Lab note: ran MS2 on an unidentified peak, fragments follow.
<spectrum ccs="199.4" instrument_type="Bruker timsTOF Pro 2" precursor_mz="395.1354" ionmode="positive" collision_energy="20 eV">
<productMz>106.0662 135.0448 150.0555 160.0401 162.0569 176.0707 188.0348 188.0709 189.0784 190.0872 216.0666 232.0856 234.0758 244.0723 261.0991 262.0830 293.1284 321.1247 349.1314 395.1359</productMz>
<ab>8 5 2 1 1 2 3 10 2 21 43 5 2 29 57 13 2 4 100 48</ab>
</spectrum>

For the [M+H]+ case the neutral comes to 395.1354 - 1.0073 = 394.1281 Da.
My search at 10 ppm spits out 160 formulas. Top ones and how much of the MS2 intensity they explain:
C11H20F2N10S2 -0.2 ppm, 100%
C13H18N10O3S -0.7 ppm, 100%
C20H18N4O5 +1.0 ppm, 100%
C17H19FN4O6 -1.9 ppm, 100%
Fragment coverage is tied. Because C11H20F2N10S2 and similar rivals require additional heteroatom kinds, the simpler C20H18N4O5 is chosen (+1.0 ppm; RDBE 14).
Peak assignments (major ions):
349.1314 C19H17N4O3+, loss of formic acid (or H2O + CO) (CH2O2)
261.0991 C12H13N4O3+, loss of C8H6O2
244.0723 C12H10N3O3+, loss of C8H9NO2
135.0448 C8H7O2+, loss of C12H12N4O3
106.0662 C7H8N+, loss of C13H11N3O5
Possible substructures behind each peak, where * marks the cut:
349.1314 *C(NC(=O)c1nnn(-c2ccc3c(c2)OCCO3)c1C)c1ccccc1
244.0723 *C(=O)c1nnn(-c2ccc3c(c2)OCCO3)c1C
106.0662 *NC(*)c1ccccc1
Everything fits (2S)-2-{[1-(2,3-dihydro-1,4-benzodioxin-6-yl)-5-methyl-1H-1,2,3-triazol-4-yl]formamido}-2-phenylacetic acid, C20H18N4O5, SMILES C(NC(=O)c1nnn(-c2ccc3c(c2)OCCO3)c1C)(C(=O)O)c1ccccc1.
